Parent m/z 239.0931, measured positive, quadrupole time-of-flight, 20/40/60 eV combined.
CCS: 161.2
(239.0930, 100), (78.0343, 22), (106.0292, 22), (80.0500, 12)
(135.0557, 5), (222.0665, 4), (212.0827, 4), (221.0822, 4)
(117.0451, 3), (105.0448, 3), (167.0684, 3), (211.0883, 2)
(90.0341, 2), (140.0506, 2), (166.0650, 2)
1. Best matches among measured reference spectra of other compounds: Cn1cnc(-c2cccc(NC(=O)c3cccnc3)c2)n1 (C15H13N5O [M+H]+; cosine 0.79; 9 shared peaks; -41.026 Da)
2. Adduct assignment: [M+H]+
3. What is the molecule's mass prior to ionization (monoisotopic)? 238.0855
4. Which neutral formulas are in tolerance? C5H12ClFN8 (+0.3 ppm), C10H19FOS2 (-1.3 ppm), C13H10N4O (+1.5 ppm), C13H18S2 (+3.5 ppm), C12H15ClN2O (-6.2 ppm); 13 CHNOPSFCl formulas within 10 ppm
5. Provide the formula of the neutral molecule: C13H10N4O
6. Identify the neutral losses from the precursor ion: H3N (ammonia) to 222.0665; H2O (water) to 221.0822
7. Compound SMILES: O=C(Nc1ccc2cn[nH]c2c1)c1cccnc1
8. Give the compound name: N-(1H-indazol-6-yl)pyridine-3-carboxamide
